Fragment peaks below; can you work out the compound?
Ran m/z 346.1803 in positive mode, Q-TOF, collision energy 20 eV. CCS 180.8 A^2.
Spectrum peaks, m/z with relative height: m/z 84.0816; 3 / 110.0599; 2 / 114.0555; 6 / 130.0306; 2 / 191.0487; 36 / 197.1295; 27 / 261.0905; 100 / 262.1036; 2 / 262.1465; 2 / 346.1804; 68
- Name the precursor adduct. [M+H]+
- Enter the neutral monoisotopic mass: 345.1722
- Precursor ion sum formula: C15H28N3O4S+
- Can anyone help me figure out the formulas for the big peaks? 261.0905 C10H17N2O4S+, 197.1295 C10H17N2O2+, 191.0487 C6H11N2O3S+, 114.0555 C5H8NO2+
- Ion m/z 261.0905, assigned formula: C10H17N2O4S+
- Mass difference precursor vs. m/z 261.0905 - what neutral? C5H11N
- What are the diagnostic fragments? 84.0816 = tetrahydropyridinium (piperidine type)
- What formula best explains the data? C15H27N3O4S
- How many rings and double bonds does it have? 4
- What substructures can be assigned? sulfonamide, urea, piperidine, morpholine
- What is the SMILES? O=C(N1CCOCC1)N1CCCC(S(=O)(=O)NC2CCCC2)C1
